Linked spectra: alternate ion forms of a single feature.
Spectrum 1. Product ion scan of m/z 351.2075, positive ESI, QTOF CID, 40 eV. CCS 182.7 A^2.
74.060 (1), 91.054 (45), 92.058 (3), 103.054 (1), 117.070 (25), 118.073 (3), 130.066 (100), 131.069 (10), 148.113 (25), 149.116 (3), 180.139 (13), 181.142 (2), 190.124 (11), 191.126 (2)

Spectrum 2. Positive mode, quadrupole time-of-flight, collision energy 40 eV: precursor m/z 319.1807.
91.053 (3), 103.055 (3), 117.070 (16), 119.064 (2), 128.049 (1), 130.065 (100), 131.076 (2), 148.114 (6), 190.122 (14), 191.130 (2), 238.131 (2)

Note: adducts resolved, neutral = 350.2002 from 351.2075 as [M+H]+; 350.1996 from 319.1807 as [M+H-CH3OH]+.
1. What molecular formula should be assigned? C22H26N2O2
2. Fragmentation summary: from the [M+H-CH3OH]+ precursor, 190.122 C12H16NO+, 130.065 C9H8N+, 117.070 C9H9+, 103.055 C8H7+
3. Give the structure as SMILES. COCC(Cc1ccccc1)N(C)C(=O)CCc1c[nH]c2ccccc12
